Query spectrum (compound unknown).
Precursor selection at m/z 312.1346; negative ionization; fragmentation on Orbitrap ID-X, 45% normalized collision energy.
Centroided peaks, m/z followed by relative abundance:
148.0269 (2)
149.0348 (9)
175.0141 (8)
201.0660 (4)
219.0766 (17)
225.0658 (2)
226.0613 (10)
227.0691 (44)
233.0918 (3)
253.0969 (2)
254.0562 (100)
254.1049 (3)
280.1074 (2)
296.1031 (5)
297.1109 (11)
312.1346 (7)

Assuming [M-H]-, what neutral mass results? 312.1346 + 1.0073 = 313.1419 Da.
5 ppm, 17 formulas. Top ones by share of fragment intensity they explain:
C13H23F3NO2P +0.1 ppm, 100%
C12H20ClN7O +0.3 ppm, 100%
C14H23ClF3NO -0.5 ppm, 95%
C17H19N3O3 -2.4 ppm, 100%
C10H19N9OS -4.6 ppm, 95%
Fragment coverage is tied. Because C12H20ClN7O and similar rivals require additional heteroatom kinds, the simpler C17H19N3O3 is chosen (-2.4 ppm; RDBE 10).
Peak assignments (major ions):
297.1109 C16H15N3O3-, loss of a methyl radical (CH3)
254.0562 C13H8N3O3-, loss of C4H10
227.0691 C12H9N3O2-, loss of C5H9O
226.0613 C12H8N3O2-, loss of C5H10O
219.0766 C11H11N2O3-, loss of C6H7N
Cleavage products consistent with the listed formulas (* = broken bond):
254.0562 *Oc1cc(NC(=O)c2cccnc2)ccc1NC(*)=O
227.0691 *Nc1ccc(NC(=O)c2cccnc2)cc1O*
226.0613 *Nc1ccc(NC(=O)c2cccnc2)cc1O*
Match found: C17H19N3O3 / COc1cc(NC(=O)c2cccnc2)ccc1NC(=O)C(C)C
